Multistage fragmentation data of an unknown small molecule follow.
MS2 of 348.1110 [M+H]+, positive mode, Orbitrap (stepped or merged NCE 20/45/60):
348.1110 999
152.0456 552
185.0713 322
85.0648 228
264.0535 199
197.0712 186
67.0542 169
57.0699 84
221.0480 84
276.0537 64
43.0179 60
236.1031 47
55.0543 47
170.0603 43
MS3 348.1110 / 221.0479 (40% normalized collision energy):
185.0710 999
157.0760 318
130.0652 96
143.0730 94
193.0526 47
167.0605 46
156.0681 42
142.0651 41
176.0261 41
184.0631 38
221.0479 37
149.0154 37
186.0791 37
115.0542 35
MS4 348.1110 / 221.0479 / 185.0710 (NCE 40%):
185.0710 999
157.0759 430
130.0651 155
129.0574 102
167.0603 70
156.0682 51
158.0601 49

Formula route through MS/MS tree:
C17H19ClN3O3+, minus C6H9NO2 gives C11H10ClN2O+, minus ClH gives C11H9N2O+
Formula: C17H18ClN3O3
Smiles: O=C1NC2=C(C(=O)N(CC3CCCO3)C2)C(c2ccccc2Cl)N1
